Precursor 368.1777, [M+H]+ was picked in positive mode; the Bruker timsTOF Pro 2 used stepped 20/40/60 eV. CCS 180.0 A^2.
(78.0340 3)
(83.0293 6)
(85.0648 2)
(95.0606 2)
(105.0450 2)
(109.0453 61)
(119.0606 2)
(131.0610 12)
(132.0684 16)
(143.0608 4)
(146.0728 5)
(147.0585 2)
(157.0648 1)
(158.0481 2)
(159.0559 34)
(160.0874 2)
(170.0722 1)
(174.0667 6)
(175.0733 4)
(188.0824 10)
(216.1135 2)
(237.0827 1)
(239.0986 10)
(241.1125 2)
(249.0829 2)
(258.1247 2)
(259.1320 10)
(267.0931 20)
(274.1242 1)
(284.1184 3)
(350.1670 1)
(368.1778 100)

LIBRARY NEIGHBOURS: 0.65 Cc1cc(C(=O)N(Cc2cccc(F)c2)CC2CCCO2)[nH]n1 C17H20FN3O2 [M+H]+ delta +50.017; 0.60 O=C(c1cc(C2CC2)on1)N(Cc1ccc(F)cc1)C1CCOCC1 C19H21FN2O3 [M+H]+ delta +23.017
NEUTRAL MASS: 367.1696
FORMULA: C21H22FN3O2
FRAGMENTS: 267.0931 C16H12FN2O+, 259.1320 C14H17N3O2+, 174.0667 C9H8N3O+, 143.0608 C9H7N2+, 132.0684 C8H8N2+, 109.0453 C7H6F+
DIAGNOSTIC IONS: 109.0453 = fluorobenzyl
SMILES: O=c1cc(CN(Cc2cccc(F)c2)CC2CCCO2)nc2ccccn12
